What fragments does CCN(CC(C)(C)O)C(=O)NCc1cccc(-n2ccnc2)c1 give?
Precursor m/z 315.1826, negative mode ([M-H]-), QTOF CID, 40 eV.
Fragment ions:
large [> 30 %] at m/z 143.0621.
medium [5–30 %] at m/z 67.0305	100.0767	172.0878	198.0675.
CCS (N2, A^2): 180.3
